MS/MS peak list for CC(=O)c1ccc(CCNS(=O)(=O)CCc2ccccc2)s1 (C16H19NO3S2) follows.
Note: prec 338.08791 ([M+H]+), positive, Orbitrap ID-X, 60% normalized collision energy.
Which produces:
  43.01766 (103) C2H3O+
  79.05384 (123) C6H7+
  84.08053 (22)
  95.04881 (37)
  103.05390 (85) C8H7+
  105.06953 (999) C8H9+
  111.02599 (224) C6H7S+
  125.04170 (24) C7H9S+
  153.03673 (62) C8H9OS+
  184.95976 (196)
